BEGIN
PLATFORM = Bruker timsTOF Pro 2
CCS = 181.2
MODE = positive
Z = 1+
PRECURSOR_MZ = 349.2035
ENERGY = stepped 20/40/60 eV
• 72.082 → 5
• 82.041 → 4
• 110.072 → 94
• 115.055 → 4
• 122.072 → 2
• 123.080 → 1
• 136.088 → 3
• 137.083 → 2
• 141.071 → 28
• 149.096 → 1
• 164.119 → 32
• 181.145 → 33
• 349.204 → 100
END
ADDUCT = [M+H]+
FORMULA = C21H24N4O
SMILES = C1CCn2c1nnc2C(NC(=O)Cc1cccc2ccccc12)C(C)C
